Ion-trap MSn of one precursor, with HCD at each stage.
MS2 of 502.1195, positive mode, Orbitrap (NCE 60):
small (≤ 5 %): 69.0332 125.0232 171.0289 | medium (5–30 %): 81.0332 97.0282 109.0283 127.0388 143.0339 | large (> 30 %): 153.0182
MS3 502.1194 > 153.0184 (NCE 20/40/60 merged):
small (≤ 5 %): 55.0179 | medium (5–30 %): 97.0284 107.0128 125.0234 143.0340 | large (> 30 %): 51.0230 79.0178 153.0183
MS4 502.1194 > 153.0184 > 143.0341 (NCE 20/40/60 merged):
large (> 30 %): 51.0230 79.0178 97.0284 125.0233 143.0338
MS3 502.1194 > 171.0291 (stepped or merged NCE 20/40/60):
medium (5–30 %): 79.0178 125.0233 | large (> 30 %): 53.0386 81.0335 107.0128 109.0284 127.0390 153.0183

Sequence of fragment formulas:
C20H24NO14+ -(C13H19NO10)-> C7H5O4+
C20H24NO14+ -(C13H17NO9)-> C7H7O5+
1. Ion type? [M+NH4]+
2. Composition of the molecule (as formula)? C20H20O14
3. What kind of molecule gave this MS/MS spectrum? Phenylpropanoids and polyketides > Tannins
4. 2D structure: O=C(OCC1OC(OC(=O)c2cc(O)c(O)c(O)c2)C(O)C(O)C1O)c1cc(O)c(O)c(O)c1
